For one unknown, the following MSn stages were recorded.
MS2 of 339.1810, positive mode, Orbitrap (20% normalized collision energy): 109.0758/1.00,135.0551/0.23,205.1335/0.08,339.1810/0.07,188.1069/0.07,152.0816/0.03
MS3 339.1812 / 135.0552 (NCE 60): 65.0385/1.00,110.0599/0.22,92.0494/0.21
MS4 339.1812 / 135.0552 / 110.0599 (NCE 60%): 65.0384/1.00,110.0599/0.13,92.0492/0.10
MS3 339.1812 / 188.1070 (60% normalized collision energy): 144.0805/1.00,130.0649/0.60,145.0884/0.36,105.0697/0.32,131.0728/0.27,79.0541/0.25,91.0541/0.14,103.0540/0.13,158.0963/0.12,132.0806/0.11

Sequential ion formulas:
C19H23N4O2+, minus C12H16N2O gives C7H7N2O+
C19H23N4O2+, minus C7H9N3O gives C12H14NO+
Adduct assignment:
[M+H]+
Composition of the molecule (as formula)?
C19H22N4O2
Compound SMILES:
Cc1ccc(N2CC(NC(=O)NCc3ccccn3)CC2=O)cc1C
